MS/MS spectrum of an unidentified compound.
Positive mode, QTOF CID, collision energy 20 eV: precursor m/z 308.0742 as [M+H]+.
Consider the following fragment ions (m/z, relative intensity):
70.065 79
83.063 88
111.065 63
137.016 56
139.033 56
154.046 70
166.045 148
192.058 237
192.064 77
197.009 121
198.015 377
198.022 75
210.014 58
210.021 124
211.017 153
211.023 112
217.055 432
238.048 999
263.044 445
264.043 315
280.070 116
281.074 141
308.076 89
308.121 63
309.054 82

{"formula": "C11H13N7S2", "smiles": "Cn1c(SCCCc2nnn[nH]2)nnc1-c1cccs1"}
